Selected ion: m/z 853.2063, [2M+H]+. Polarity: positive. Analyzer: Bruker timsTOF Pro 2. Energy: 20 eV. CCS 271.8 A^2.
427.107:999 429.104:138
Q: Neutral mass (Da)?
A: 426.0998
Q: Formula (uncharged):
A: C20H18N4O5S
Q: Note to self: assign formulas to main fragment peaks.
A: 427.107 C20H19N4O5S+
